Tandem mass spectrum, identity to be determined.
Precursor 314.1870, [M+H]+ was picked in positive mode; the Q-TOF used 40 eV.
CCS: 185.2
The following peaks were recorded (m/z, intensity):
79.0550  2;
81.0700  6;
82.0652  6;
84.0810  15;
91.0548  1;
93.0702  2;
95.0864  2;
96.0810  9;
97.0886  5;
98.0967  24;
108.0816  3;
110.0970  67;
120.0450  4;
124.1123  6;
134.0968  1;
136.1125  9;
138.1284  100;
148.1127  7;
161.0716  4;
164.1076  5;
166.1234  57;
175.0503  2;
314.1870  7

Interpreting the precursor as [M+H]+ gives M = 314.1870 - 1.0073, i.e. 313.1797 Da.
Formula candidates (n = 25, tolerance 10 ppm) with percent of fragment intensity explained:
C15H24FN3O3 -1.4 ppm, 98%
C18H23N3O2 +2.2 ppm, 100%
C11H20FN9O +7.1 ppm, 99%
Result: C18H23N3O2 (+2.2 ppm, RDBE 9). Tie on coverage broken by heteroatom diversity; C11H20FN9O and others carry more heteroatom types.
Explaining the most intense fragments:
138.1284 C9H16N+, loss of C9H8N2O2
136.1125 C9H14N+, loss of C9H10N2O2
124.1123 C8H14N+, loss of C10H10N2O2
110.0970 C7H12N+, loss of C11H12N2O2
98.0967 C6H12N+, loss of C12H12N2O2
96.0810 C6H10N+, loss of C12H14N2O2
84.0810 C5H10N+, loss of C13H14N2O2; tetrahydropyridinium (piperidine type)
82.0652 C5H8N+, loss of C13H16N2O2
81.0700 C6H9+, loss of C12H15N3O2
Product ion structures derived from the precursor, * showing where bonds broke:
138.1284 *C1CCC2CC(C)CN2C1
136.1125 *C1CCC2CC(C)CN2C1
84.0810 *C1CC(C)CN1*
82.0652 *C1CC(C)CN1*
Verdict: COc1ccccc1-c1noc(C2CCC3CC(C)CN3C2)n1 (formula C18H23N3O2).
